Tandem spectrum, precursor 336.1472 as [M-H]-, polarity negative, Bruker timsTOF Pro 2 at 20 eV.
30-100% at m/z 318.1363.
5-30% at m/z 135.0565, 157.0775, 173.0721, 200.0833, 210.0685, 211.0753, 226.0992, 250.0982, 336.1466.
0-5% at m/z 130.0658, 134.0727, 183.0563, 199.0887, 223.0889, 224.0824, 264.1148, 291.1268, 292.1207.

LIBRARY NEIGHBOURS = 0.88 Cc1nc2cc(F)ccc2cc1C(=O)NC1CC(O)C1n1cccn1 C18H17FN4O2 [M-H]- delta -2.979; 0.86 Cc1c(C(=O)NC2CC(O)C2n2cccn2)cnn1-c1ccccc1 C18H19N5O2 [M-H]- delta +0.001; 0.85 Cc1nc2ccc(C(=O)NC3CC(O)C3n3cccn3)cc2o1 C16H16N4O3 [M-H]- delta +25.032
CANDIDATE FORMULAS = C15H28FNO2S2 (-0.2 ppm), C18H19N5O2 (+1.8 ppm), C15H29ClNO3P (-8.5 ppm), C15H20F5N3 (-9.7 ppm); 38 CHNOPSFCl formulas within 10 ppm
FORMULA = C18H19N5O2
PRECURSOR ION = C18H18N5O2-
FRAGMENTS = 318.1363 C18H16N5O-, 226.0992 C13H12N3O-, 200.0833 C11H10N3O-, 173.0721 C10H9N2O-, 157.0775 C10H9N2-
RDBE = 12
SMILES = C1(n2cccn2)C(O)CC1NC(=O)c1cnn(-c2ccccc2C)c1
